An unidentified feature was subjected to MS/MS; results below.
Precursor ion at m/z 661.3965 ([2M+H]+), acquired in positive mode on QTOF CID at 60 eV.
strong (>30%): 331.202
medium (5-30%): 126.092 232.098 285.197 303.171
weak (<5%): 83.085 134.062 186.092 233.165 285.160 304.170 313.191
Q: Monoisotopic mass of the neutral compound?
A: 330.1943
Q: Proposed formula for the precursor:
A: C38H53N4O6+
Q: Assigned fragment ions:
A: 331.202 C19H27N2O3+; 313.191 C19H25N2O2+; 303.171 C17H23N2O3+; 285.197 C18H25N2O+; 232.098 C13H14NO3+; 134.062 C8H8NO+; 126.092 C7H12NO+
Q: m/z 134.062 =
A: C8H8NO+
Q: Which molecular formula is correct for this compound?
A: C19H26N2O3
Q: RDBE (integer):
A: 8
Q: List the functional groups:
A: amide, alcohol, benzene ring, piperidine
Q: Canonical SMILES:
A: Cc1cc(C(=O)N2CCC(C)CC2)ccc1NC(=O)C1(O)CCC1
Q: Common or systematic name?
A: 1-hydroxy-N-[2-methyl-4-(4-methylpiperidine-1-carbonyl)phenyl]cyclobutane-1-carboxamide
